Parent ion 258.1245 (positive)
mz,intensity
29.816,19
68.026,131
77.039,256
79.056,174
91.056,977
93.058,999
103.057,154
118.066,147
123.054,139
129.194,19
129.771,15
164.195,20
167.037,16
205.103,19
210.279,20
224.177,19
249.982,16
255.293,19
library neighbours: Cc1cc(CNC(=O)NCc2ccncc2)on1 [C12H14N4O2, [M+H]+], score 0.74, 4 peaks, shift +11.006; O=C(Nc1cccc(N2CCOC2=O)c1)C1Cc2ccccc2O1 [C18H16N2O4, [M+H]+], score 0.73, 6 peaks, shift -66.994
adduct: [M+H-CH3OH]+
neutral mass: 289.1426
formula: C15H19N3O3
fragments: 93.058 C6H7N+, 91.056 C7H7+, 77.039 C6H5+
smiles: COC(C)(C)c1nc(CC(=O)Nc2ccc(C)cc2)no1
instrument: Bruker timsTOF Pro 2
collision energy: 60 eV
ccs: 161.3
